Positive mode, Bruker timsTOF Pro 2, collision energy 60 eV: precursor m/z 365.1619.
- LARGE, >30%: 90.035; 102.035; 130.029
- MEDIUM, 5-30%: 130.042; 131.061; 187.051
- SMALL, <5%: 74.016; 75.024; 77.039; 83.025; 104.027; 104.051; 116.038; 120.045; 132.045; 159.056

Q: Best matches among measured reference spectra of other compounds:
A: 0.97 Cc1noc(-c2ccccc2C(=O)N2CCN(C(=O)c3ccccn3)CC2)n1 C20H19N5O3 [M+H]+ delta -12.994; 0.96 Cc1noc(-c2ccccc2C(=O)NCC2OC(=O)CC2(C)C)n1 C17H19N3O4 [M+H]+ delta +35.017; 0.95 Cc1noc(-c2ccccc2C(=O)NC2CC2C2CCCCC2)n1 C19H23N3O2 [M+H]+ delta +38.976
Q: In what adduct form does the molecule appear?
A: [M+H]+
Q: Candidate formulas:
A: C14H26Cl2N6O (+0.3 ppm), C20H20N4O3 (+3.0 ppm), C12H25ClN8OS (-3.9 ppm), C11H26ClFN4O6 (+5.9 ppm); 78 CHNOPSFCl formulas within 10 ppm
Q: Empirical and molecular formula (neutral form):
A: C20H20N4O3
Q: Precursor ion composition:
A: C20H21N4O3+
Q: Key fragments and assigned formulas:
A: 130.029 C8H4NO+, 102.035 C7H4N+, 90.035 C6H4N+
Q: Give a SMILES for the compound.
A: Cc1noc(-c2ccccc2C(=O)N2CCN(c3ccccc3O)CC2)n1
Q: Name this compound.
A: 2-{4-[2-(3-methyl-1,2,4-oxadiazol-5-yl)benzoyl]piperazin-1-yl}phenol
